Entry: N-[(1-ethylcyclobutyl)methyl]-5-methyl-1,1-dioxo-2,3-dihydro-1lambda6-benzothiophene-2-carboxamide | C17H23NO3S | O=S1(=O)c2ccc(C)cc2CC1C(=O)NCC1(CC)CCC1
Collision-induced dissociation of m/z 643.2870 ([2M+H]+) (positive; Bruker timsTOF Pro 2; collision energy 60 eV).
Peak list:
peak,mass,Height,assignment
1,97.1018,17,C7H13+
2,145.0654,37,C10H9O+
3,153.0357,3,C8H9OS+
4,181.0328,4,C9H9O2S+
5,209.0276,100,C10H9O3S+
6,226.0529,41,C10H12NO3S+
CCS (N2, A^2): 249.9
